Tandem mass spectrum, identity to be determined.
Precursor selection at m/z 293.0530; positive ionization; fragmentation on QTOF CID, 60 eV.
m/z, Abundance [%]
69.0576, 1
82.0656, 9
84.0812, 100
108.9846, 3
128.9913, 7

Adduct [M+H]+ -> M = 293.0530 - 1.0073 = 292.0457 Da
Of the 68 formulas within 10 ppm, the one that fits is C11H14ClFN2O2S (+3.0 ppm, RDBE 5).
My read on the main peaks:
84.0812 C5H10N+, loss of C6H5ClFNO2S; tetrahydropyridinium (piperidine type)
82.0656 C5H8N+, loss of C6H7ClFNO2S
Suggested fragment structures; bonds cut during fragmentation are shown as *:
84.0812 *C1CCCNC1
82.0656 *C1CCCNC1
With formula C11H14ClFN2O2S, the structure that explains the spectrum is O=S(=O)(NC1CCCNC1)c1cc(F)ccc1Cl.
